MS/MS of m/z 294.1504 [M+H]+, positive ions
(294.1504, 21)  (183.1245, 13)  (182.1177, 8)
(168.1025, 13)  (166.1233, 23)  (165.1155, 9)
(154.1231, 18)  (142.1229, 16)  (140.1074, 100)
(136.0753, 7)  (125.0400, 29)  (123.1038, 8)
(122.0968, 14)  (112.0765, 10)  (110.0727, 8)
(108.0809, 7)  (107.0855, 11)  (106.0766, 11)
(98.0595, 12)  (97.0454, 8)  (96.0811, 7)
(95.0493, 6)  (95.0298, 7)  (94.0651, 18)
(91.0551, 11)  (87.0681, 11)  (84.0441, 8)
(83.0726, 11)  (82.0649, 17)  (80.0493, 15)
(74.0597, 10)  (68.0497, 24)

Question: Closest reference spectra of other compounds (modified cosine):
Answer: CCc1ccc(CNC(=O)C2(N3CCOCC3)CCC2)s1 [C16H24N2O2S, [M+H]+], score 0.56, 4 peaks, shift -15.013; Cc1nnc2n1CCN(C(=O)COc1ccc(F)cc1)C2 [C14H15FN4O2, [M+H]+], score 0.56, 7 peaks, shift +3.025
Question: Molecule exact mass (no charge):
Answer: 293.1427
Question: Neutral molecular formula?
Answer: C16H20FNO3
Question: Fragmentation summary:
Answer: 154.1231 C9H16NO+, 142.1229 C8H16NO+, 140.1074 C8H14NO+, 125.0400 C7H6FO+, 94.0651 C6H8N+, 82.0649 C5H8N+, 80.0493 C5H6N+, 68.0497 C4H6N+
Question: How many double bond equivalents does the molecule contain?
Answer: 7
Question: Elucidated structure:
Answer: c1(OCC(=O)N2CC3CCCC(C2)C3O)cccc(F)c1
Question: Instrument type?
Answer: Bruker timsTOF Pro 2
Question: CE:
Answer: 40 eV
Question: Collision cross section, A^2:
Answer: 169.2
